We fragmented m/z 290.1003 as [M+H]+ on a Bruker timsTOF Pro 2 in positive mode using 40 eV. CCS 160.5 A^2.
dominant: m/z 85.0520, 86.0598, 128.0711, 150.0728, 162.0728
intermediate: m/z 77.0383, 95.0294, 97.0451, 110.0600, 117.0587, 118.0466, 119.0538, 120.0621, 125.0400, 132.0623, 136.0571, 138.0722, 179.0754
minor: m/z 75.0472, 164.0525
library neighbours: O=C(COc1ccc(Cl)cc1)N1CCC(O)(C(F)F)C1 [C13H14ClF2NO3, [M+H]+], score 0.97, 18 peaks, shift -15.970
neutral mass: 289.0926
formula: C13H14F3NO3
groups: amide, alcohol, benzene ring, pyrrolidine, aryl fluoride
smiles: C1N(C(=O)COc2ccccc2F)CCC1(O)C(F)F
